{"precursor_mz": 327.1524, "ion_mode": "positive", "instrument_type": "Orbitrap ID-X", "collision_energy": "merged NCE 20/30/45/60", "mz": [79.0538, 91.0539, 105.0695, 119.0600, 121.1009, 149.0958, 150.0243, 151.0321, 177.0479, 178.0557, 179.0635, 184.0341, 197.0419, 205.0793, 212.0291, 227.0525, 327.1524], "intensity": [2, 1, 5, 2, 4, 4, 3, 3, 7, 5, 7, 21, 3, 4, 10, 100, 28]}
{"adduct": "[M+H]+", "formula": "C19H22N2OS", "smiles": "Cc1ccc(Sc2ccccc2C(=O)N2CCN(C)CC2)cc1"}
